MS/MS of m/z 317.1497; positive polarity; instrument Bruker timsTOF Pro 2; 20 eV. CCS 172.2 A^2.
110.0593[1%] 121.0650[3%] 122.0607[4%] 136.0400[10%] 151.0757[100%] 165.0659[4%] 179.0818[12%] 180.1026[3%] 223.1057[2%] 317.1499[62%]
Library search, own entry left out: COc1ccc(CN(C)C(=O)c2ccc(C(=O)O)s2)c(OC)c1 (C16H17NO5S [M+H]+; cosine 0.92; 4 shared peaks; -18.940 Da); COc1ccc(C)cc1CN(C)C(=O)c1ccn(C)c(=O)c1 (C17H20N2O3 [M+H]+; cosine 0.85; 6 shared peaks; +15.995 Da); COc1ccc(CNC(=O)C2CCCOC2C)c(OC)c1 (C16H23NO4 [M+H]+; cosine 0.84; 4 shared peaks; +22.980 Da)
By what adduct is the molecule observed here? [M+H]+
Possible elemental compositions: C17H20N2O4 (+0.4 ppm), C18H21FN2S (+4.7 ppm), C14H27ClF2OS (-4.7 ppm), C8H19F3N8S (+5.9 ppm), C15H25FN2S2 (-6.0 ppm); 47 CHNOPSFCl formulas within 10 ppm
Top-ranked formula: C17H20N2O4
Chemical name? N-[(2,4-dimethoxyphenyl)methyl]-N,1-dimethyl-2-oxo-1,2-dihydropyridine-4-carboxamide
Which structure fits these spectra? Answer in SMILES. COc1ccc(CN(C)C(=O)c2ccn(C)c(=O)c2)c(OC)c1
